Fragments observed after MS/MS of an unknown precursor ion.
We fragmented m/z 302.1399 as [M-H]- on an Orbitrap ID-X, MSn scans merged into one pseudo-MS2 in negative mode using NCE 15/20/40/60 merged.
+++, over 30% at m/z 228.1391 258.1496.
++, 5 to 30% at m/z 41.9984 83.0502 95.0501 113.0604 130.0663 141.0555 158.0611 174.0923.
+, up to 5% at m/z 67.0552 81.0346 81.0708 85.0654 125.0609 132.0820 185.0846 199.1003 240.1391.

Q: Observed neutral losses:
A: CO2 (carbon dioxide) to 258.1496
Q: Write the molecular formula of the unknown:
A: C17H21NO4
Q: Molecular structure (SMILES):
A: O=C(O)C1c2ccccc2CCN1C(=O)CCC1CCCO1
